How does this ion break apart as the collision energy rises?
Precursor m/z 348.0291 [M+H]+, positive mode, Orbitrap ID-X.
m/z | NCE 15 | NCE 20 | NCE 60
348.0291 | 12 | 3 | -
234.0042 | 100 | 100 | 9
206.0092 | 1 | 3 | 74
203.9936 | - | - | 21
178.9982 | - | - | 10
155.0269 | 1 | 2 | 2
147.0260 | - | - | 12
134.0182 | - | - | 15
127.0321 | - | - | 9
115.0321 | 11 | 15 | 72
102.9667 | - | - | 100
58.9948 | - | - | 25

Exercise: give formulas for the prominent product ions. 234.0042 C11H8NOS2+, 206.0092 C10H8NS2+, 203.9936 C10H6NS2+, 115.0321 C4H7N2S+, 58.9948 C2H3S+. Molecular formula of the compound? C15H13N3OS3. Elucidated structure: s1cc(C)nc1NC(=O)CSc1nc(-c2ccccc2)cs1.
